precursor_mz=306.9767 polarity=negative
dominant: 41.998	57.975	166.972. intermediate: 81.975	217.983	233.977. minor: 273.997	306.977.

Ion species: [M-H]-
Molecular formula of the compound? C13H9ClN2OS2
Molecular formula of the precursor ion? C13H8ClN2OS2-
Report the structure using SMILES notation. CSc1nc2scc(-c3ccc(Cl)cc3)c2c(=O)[nH]1
Compound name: 5-(4-chlorophenyl)-2-(methylsulfanyl)thieno[2,3-d]pyrimidin-4(3H)-one
MS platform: Orbitrap ID-X
Collision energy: 60% (normalized)
